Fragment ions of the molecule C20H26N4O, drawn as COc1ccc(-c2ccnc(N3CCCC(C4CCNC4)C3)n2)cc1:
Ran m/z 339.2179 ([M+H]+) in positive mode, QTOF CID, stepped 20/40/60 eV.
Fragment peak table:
138.1285 : 12 [C9H16N+], 185.0716 : 6 [C11H9N2O+], 202.0977 : 9 [C11H12N3O+], 214.0980 : 15 [C12H12N3O+], 228.1134 : 12 [C13H14N3O+], 310.1916 : 5 [C19H24N3O+], 322.1918 : 4 [C20H24N3O+], 339.2182 : 100 [C20H27N4O+]
Ion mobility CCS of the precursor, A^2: 181.4
